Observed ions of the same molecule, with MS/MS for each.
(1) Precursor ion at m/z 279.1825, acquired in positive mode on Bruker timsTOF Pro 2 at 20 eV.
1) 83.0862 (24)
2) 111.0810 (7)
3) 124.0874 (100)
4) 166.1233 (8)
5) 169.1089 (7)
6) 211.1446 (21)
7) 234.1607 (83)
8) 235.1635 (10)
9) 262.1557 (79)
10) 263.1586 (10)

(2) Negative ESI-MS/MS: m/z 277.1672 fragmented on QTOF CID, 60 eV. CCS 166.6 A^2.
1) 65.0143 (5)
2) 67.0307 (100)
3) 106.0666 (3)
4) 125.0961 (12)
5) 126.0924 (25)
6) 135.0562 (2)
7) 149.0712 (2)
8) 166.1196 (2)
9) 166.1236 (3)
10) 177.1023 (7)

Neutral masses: 278.1752 from 279.1825 as [M+H]+, 278.1745 from 277.1672 as [M-H]-.
Question: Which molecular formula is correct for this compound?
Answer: C14H22N4O2
Question: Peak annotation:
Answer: from the [M-H]- precursor, 177.1023 C10H13N2O-, 126.0924 C7H12NO-, 106.0666 C7H8N-, 67.0307 C3H3N2-, 65.0143 C3HN2-
Question: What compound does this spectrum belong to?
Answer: 2-(cyclohexylformamido)-2-methyl-3-(1H-pyrazol-1-yl)propanamide
Question: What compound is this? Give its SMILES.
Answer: CC(Cn1cccn1)(NC(=O)C1CCCCC1)C(N)=O
